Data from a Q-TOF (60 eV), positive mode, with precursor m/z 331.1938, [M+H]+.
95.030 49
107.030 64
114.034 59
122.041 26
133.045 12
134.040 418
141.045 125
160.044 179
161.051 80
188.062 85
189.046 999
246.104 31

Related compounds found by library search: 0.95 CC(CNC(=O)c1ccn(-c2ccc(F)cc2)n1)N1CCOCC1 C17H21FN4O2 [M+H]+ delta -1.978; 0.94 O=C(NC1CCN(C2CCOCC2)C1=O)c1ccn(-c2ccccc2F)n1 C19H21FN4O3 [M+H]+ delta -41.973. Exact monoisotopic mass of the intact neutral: 330.1856. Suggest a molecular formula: C18H23FN4O. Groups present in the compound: amide; tertiary amine; benzene ring; piperazine; pyrazole; aryl fluoride. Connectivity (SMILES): CC(C)C1CN(C(=O)c2ccn(-c3ccccc3F)n2)CCN1C.
